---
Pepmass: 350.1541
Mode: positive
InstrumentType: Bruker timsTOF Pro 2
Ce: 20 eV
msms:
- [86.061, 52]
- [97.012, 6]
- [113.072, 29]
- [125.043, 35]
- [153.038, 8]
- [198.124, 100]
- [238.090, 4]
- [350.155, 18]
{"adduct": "[M+H]+", "formula": "C17H23N3O3S", "smiles": "CC(Cc1cccs1)C(=O)N1CCOCC1c1nnc(C(C)C)o1"}
